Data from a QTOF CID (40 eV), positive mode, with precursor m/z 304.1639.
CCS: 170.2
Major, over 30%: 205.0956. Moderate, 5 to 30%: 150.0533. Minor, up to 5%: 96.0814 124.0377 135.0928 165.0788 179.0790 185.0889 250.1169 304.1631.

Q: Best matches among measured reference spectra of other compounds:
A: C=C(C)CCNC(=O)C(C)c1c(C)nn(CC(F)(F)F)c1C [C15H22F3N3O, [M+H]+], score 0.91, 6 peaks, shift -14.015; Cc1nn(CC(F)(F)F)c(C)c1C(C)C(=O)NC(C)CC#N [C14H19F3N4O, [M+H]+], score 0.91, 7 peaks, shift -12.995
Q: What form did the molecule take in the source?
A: [M+H]+
Q: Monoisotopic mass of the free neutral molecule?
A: 303.1558
Q: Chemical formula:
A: C14H20F3N3O
Q: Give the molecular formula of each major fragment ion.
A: 205.0956 C9H12F3N2+; 185.0889 C9H11F2N2+
Q: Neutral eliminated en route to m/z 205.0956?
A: C5H9NO
Q: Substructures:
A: amide; pyrazole; trifluoromethyl
Q: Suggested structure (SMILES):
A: C=CC(C)NC(=O)C(C)c1c(C)nn(CC(F)(F)F)c1C
Q: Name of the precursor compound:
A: N-(but-3-en-2-yl)-2-[3,5-dimethyl-1-(2,2,2-trifluoroethyl)-1H-pyrazol-4-yl]propanamide
